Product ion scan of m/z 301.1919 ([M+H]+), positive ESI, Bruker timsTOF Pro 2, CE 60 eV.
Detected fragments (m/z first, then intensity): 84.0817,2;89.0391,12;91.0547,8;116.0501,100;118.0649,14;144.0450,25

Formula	C18H24N2O2
Smiles	CCN(C(=O)c1ccc2[nH]ccc2c1)C1CCOC(C)(C)C1
